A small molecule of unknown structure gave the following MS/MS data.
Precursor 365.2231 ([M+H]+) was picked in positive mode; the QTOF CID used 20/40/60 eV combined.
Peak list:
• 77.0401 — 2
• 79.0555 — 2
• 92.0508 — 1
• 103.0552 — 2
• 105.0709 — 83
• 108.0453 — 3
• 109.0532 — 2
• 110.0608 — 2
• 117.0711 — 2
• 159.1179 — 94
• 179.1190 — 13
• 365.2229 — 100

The [M+H]+ assignment implies a neutral mass of 365.2231 - 1.0073 = 364.2158 Da.
Mass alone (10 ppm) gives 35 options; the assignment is C23H28N2O2, error +2.0 ppm, RDBE 11.
Fragment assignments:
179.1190 C10H15N2O+, loss of C13H14O
159.1179 C12H15+, loss of C11H14N2O2
105.0709 C8H9+, loss of C15H20N2O2
Each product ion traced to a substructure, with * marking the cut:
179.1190 *N1CCC(OCc2ccncc2)C1
159.1179 *C1(c2cccc(C)c2)CCCC1
What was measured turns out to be Cc1cccc(C2(C(=O)N3CCC(OCc4ccncc4)C3)CCCC2)c1, i.e. C23H28N2O2.
